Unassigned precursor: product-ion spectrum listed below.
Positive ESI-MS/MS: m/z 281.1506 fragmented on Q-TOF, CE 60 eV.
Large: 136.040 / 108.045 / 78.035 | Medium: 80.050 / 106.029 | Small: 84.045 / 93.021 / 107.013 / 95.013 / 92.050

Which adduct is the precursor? [M+H]+
What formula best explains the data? C14H20N2O4
SMILES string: COCC1CC(OC)CN1C(=O)c1cccn(C)c1=O
